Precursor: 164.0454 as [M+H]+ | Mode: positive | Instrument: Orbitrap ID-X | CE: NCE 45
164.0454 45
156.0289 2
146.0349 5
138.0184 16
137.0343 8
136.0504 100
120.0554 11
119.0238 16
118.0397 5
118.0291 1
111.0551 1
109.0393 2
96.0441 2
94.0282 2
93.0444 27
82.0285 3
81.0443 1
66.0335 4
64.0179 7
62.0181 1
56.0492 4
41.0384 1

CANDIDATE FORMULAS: C7H5N3O2 (-0.3 ppm)
FORMULA: C7H5N3O2
FRAGMENTS: 146.0349 C7H4N3O+; 136.0504 C6H6N3O+; 120.0554 C6H6N3+; 118.0397 C6H4N3+
NAME: [1,2,4]triazolo[4,3-a]pyridine-6-carboxylic acid
SMILES: O=C(O)c1ccc2nncn2c1
